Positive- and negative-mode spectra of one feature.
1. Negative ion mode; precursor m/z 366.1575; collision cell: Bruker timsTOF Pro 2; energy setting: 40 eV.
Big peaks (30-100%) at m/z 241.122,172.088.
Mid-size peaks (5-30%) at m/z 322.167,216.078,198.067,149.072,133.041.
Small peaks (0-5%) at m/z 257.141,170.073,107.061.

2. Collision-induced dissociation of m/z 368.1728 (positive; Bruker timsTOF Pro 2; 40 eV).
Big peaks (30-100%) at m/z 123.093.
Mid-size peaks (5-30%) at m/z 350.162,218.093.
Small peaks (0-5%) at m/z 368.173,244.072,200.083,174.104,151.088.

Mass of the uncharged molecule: 367.1648 from 366.1575 as [M-H]-, 367.1655 from 368.1728 as [M+H]+.
1. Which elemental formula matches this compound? C19H21N5O3
2. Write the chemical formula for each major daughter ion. from the [M+H]+ precursor, 350.162 C19H20N5O2+; 218.093 C11H12N3O2+; 151.088 C8H11N2O+; 123.093 C7H11N2+
3. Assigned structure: Cc1nn(C)c(C)c1CC(=O)Nc1cccc(-n2ncc(C(=O)O)c2C)c1
4. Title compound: 5-methyl-1-{3-[2-(1,3,5-trimethyl-1H-pyrazol-4-yl)acetamido]phenyl}-1H-pyrazole-4-carboxylic acid
